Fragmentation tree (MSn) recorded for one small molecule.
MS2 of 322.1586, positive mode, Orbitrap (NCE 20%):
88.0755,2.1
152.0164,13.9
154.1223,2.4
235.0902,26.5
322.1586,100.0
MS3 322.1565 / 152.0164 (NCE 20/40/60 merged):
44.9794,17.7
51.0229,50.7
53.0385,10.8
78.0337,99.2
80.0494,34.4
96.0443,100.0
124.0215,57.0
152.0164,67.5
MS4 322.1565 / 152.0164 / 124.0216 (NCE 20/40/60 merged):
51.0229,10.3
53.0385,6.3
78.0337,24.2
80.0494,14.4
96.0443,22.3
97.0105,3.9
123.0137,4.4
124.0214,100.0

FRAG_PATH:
C16H24N3O2S+, minus C9H18N2O gives C7H6NOS+, minus CO gives C6H6NS+
1. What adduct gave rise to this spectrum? [M+H]+
2. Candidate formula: C16H23N3O2S
3. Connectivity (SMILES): CSc1ncccc1C(=O)NCC1(N2CCOCC2)CCC1
4. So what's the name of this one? 2-(methylsulfanyl)-N-{[1-(morpholin-4-yl)cyclobutyl]methyl}pyridine-3-carboxamide
